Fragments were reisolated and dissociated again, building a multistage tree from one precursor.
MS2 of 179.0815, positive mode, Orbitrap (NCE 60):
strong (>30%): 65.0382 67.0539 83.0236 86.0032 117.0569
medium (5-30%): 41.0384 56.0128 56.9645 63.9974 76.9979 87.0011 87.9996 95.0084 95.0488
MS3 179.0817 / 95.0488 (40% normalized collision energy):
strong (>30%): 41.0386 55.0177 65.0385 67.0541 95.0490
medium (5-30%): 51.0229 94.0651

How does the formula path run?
C9H11N2O2+, minus C3H4N2O gives C6H7O+
ADDUCT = [M+H-H2O]+
FORMULA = C9H12N2O3
SMILES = Cc1noc(C2C(C(=O)O)C2(C)C)n1
